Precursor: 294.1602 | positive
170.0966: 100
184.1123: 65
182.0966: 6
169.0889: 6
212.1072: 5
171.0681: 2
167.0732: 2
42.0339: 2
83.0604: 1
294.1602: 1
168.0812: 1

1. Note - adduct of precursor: [M+H]+
2. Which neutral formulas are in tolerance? C18H19N3O (+0.4 ppm), C10H21ClFN7 (-0.6 ppm), C10H23N5O3S (+2.6 ppm), C13H19F4N3 (+4.8 ppm); 7 CHNOPSFCl formulas within 5 ppm
3. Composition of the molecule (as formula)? C18H19N3O
4. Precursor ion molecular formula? C18H20N3O+
5. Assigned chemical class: Carbazoles
6. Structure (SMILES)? Cc1nccn1CC1CCc2c(c3ccccc3n2C)C1=O
7. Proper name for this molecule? ondansetron
8. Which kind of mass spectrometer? Orbitrap ID-X
9. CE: 45% (normalized)
